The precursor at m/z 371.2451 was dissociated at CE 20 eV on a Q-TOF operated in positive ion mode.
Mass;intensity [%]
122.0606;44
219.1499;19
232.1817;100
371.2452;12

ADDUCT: [M+H]+
FORMULA: C21H30N4O2
RDBE: 9
SMILES: Cc1c(C(=O)N(C)CC2CCCCN2C(=O)c2ccn(C)c2C)ccn1C
